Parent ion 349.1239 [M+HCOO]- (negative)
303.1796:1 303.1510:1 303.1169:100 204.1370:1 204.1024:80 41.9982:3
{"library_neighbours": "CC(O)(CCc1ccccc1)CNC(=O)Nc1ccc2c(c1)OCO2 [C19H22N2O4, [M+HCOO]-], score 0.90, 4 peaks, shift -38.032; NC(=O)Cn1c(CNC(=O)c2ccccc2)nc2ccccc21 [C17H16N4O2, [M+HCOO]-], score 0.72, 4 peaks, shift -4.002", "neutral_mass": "304.1245", "formula": "C16H20N2O2S", "fragments": "303.1169 C16H19N2O2S-, 204.1024 C12H14NO2-, 41.9982 CNO-", "diagnostic_ions": "41.9982 = cyanate", "smiles": "CC(O)(CCc1ccccc1)CNC(=O)Nc1cccs1", "instrument": "Orbitrap ID-X", "collision_energy": "NCE 15%"}
